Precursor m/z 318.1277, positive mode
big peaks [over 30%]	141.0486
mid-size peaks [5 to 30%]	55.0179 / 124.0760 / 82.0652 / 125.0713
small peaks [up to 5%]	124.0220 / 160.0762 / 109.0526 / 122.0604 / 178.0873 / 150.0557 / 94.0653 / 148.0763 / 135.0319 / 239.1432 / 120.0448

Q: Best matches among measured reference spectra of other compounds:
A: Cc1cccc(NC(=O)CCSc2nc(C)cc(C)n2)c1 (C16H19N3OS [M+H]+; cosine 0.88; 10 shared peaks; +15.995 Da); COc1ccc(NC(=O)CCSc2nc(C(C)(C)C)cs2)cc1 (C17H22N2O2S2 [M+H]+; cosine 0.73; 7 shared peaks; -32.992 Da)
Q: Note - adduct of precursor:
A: [M+H]+
Q: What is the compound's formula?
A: C16H19N3O2S
Q: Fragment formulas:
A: 160.0762 C10H10NO+; 141.0486 C6H9N2S+; 124.0760 C7H10NO+; 124.0220 C6H6NS+; 82.0652 C5H8N+; 55.0179 C3H3O+
Q: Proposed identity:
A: 3-[(4,6-dimethyl-2-pyrimidinyl)sulfanyl]-N-(2-methoxyphenyl)propanamide
Q: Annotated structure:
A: COc1ccccc1NC(=O)CCSc1nc(C)cc(C)n1
Q: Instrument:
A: Orbitrap ID-X
Q: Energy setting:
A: 60% (normalized)
